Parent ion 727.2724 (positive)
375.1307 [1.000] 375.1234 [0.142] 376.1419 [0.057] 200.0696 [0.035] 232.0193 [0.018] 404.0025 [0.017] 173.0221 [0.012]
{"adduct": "[2M+Na]+", "formula": "C18H19F3N2O2", "name": "3-{[2-(methoxymethyl)phenyl]methyl}-1-{[3-(trifluoromethyl)phenyl]methyl}urea", "smiles": "O=C(NCc1cccc(C(F)(F)F)c1)NCc1ccccc1COC", "instrument": "Bruker timsTOF Pro 2", "collision_energy": "60 eV", "ccs": "246.6"}
